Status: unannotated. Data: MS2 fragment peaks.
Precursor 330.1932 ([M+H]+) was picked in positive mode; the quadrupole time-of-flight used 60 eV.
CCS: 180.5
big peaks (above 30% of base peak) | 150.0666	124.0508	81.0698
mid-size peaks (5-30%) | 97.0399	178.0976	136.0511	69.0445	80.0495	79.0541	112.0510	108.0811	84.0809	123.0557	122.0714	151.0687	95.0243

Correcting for [M+H]+, the parent compound comes out at 330.1932 - 1.0073 = 329.1859 Da.
Considering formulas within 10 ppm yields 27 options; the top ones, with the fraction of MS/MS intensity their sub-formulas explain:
C14H24FN5O3 -1.2 ppm, 98%
C17H23N5O2 +2.3 ppm, 98%
C15H28N3O3P -2.7 ppm, 98%
Coverage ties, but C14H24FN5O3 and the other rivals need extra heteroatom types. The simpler C17H23N5O2 is right (+2.3 ppm; RDBE 9).
Product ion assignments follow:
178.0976 C9H12N3O+, loss of C8H12N2O
150.0666 C7H8N3O+, loss of C10H16N2O
136.0511 C6H6N3O+, loss of C11H18N2O
124.0508 C5H6N3O+, loss of C12H18N2O
97.0399 C4H5N2O+, loss of C13H19N3O
81.0698 C6H9+, loss of C11H15N5O2
69.0445 C3H5N2+, loss of C14H19N3O2
Putative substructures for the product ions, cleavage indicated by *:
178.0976 *C1CCCN(c2ncc[nH]c2=O)C1
97.0399 *c1ncc[nH]c1=O
81.0698 *C1(*)CCCCC1
The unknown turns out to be 1-cyano-N-[1-(3-oxo-3,4-dihydropyrazin-2-yl)piperidin-3-yl]cyclohexane-1-carboxamide; its formula is C17H23N5O2 and its SMILES is N#CC1(C(=O)NC2CCCN(c3ncc[nH]c3=O)C2)CCCCC1.
